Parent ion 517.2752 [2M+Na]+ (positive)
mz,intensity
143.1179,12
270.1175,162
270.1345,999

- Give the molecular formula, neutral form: C12H17N5O
- Structure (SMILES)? C1CCCN(C(=O)CCCn2cnc(C#N)n2)C1
- Which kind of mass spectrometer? Bruker timsTOF Pro 2
- CE: 20 eV
- Collision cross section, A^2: 221.4
